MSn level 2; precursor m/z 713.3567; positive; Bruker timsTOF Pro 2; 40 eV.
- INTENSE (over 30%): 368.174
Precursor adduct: [2M+Na]+. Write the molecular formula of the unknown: C22H23N3O. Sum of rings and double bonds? 13.
